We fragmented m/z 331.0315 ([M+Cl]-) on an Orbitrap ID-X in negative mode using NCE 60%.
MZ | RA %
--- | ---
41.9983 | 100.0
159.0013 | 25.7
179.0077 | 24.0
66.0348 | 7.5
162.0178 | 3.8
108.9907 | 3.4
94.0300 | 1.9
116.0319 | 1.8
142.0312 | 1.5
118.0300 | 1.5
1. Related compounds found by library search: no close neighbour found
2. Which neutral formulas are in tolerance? C10H11F3N2O5 (+0.3 ppm), C16H9F5 (-1.2 ppm), C6H16ClF2N4O3P (+1.5 ppm), C12H15ClF2O4 (-2.0 ppm); 28 CHNOPSFCl formulas within 5 ppm
3. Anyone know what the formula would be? C10H11F3N2O5
4. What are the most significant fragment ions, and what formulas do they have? 179.0077 C5H2F3N2O2-; 159.0013 C5HF2N2O2-; 41.9983 CNO-
5. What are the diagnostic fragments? 41.9983 = cyanate
6. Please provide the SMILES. O=c1[nH]c(=O)n(C2CC(O)C(CO)O2)cc1C(F)(F)F
7. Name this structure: Trifluridine
